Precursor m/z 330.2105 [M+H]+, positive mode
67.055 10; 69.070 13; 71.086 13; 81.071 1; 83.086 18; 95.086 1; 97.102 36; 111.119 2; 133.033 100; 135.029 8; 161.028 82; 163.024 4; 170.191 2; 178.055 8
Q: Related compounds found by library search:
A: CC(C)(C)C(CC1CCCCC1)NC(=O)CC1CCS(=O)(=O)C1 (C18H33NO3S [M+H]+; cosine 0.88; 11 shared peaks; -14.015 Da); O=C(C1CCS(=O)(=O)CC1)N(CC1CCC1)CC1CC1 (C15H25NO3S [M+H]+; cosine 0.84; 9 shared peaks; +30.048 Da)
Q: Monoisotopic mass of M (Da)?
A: 329.2025
Q: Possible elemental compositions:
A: C17H31NO3S (+2.3 ppm), C12H29F2N5OS (-8.7 ppm), C14H27N5O4 (-9.4 ppm), C15H30F3NOS (+9.7 ppm); 15 CHNOPSFCl formulas within 10 ppm
Q: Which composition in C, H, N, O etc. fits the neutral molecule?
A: C17H31NO3S
Q: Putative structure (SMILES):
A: CCC(C)(C)C1CCC(NC(=O)C2CCS(=O)(=O)CC2)CC1
Q: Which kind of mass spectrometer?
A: Bruker timsTOF Pro 2
Q: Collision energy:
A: 40 eV
Q: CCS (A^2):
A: 188.6
